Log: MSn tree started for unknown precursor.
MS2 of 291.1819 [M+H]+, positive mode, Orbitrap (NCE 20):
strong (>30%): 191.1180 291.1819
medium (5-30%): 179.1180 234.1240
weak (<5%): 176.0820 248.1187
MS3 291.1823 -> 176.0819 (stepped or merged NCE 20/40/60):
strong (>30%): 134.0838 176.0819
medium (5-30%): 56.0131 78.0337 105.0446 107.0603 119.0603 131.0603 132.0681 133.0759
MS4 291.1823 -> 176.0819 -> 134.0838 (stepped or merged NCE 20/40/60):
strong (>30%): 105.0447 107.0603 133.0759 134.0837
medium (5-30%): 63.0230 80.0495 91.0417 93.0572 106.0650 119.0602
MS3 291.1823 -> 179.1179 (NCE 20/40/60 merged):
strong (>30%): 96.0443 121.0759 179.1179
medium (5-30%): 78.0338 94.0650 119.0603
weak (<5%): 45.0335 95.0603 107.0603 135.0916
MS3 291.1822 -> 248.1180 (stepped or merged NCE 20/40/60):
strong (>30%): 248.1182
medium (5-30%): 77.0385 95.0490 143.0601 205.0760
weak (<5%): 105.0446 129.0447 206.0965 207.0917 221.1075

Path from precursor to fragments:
C15H23N4O2+ -(C6H13NO)-> C9H10N3O+ -(CNO)-> C8H10N2+
C15H23N4O2+ -(C5H8N2O)-> C10H15N2O+
Neutral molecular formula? C15H22N4O2. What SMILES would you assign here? CC1CN(c2ccc(CNC(=O)NC3CC3)cn2)CCO1.
